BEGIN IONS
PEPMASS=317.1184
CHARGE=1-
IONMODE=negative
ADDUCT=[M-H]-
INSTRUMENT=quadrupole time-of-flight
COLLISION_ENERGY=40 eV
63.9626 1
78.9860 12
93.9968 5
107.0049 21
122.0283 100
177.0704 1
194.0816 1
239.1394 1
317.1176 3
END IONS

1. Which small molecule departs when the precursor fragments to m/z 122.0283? C10H13NO3
2. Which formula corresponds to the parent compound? C13H22N2O5S
3. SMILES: CCN(C1CCN(C(=O)C2CC2C(=O)O)CC1)S(C)(=O)=O
4. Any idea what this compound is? 2-[4-(N-ethylmethanesulfonamido)piperidine-1-carbonyl]cyclopropane-1-carboxylic acid
